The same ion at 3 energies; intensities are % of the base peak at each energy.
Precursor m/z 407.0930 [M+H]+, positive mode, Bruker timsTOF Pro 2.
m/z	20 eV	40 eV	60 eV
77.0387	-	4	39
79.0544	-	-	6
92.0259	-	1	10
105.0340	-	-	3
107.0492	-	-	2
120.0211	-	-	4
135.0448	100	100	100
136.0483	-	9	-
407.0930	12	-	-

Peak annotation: 135.0448 C8H7O2+, 77.0387 C6H5+
What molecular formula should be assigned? C20H20Cl2N2O3
Proposed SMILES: COc1ccccc1C(=O)N1CCCN(C(=O)c2cc(Cl)cc(Cl)c2)CC1
